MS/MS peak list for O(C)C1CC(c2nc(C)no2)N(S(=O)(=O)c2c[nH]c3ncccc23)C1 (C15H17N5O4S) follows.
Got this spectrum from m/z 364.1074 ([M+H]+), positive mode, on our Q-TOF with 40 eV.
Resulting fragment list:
Masse 68.051, Int. 3 = C4H6N+
Masse 100.077, Int. 29 = C5H10NO+
Masse 117.045, Int. 21 = C7H5N2+
Masse 133.040, Int. 100 = C7H5N2O+
Masse 181.007, Int. 67 = C7H5N2O2S+
